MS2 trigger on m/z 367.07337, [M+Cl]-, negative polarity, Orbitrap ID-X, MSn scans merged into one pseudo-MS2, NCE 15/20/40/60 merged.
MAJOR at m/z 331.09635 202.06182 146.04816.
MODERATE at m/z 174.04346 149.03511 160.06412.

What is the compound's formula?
C16H17ClN4O2
Suggested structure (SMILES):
CN(Cc1cc(Cl)cn1C)C(=O)c1ccc2[nH]c(=O)n(C)c2c1
